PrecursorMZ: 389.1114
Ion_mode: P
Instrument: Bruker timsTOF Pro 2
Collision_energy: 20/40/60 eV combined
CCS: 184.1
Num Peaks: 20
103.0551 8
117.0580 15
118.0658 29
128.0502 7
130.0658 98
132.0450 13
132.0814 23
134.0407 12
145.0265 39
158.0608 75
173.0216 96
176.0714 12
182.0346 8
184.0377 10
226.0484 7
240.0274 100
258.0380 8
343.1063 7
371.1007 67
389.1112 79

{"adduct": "[M+H]+", "formula": "C20H15F3N2O3", "groups": "amide, alcohol, benzene ring, trifluoromethyl", "smiles": "O=C(c1cc(-c2ccccc2C(F)(F)F)on1)N1CC(CO)c2ccccc21"}
